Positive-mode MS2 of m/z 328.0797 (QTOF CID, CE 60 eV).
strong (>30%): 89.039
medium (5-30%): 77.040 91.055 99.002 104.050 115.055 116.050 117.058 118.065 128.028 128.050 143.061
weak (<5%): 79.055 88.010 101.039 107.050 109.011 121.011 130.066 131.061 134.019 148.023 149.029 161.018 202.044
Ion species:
[M+H]+
Neutral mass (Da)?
327.0711
Composition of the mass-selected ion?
C13H18N3O3S2+
Major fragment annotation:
128.028 C4H6N3S+, 115.055 C9H7+, 91.055 C7H7+, 89.039 C7H5+, 77.040 C6H5+
Identify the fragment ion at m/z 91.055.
C7H7+
Neutral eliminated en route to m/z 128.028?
C9H12O3S
Peaks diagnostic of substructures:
91.055 = benzyl/tropylium, 77.040 = phenyl
Neutral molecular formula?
C13H17N3O3S2
In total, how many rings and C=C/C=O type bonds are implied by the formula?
7
Which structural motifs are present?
aniline nitrogen, sulfonamide, benzene ring
SMILES:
CCOCc1cccc(S(=O)(=O)N(C)c2nnc(C)s2)c1
